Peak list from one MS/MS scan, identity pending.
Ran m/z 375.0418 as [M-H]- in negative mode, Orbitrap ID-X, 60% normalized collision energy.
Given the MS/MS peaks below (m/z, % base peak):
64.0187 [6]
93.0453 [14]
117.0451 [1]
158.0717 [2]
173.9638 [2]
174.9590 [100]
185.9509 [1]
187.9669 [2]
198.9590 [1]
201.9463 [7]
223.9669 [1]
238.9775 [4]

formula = C17H14Cl2N4O2
smiles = COc1c(Cl)cc(NC(=O)c2cnn(-c3ccccn3)c2C)cc1Cl
